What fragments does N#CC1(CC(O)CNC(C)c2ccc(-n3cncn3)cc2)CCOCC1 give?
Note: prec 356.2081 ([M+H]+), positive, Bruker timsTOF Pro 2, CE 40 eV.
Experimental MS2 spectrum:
91.0537 3 C7H7+
117.0583 2 C8H7N+
117.0704 2 C9H9+
118.0653 16 C8H8N+
145.0762 18 C9H9N2+
157.0643 4 C11H9O+
172.0874 100 C10H10N3+
185.1285 6 C9H17N2O2+
